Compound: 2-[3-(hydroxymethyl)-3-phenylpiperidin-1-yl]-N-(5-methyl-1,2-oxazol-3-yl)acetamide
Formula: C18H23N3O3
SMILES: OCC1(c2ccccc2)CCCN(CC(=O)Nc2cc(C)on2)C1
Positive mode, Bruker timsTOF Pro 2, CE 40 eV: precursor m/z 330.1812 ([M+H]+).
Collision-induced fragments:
[91.055:28], [94.065:10], [95.073:17], [96.081:22], [98.097:14], [99.056:7], [111.056:12], [117.071:7], [123.068:17], [129.071:8], [131.086:6], [143.086:8], [174.127:6], [186.129:100], [204.139:63], [214.123:39]
CCS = 178.8
